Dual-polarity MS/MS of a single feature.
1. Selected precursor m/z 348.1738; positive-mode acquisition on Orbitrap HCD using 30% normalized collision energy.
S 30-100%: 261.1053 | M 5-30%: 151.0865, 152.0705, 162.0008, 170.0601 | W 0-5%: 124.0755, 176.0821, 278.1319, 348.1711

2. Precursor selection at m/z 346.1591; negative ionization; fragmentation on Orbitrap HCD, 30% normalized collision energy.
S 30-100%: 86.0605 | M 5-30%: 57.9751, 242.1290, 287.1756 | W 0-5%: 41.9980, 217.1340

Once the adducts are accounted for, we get 347.1665 from 348.1738 as [M+H]+; 347.1664 from 346.1591 as [M-H]-.
- Elemental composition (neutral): C18H25N3O2S
- Key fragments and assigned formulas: from the [M+H]+ precursor, 261.1053 C14H17N2OS+; 170.0601 C11H8NO+; 162.0008 C8H4NOS+; 124.0755 C7H10NO+
- SMILES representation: CC(C)C(=O)NC(=S)Nc1ccc(C(=O)N2CCCCCC2)cc1
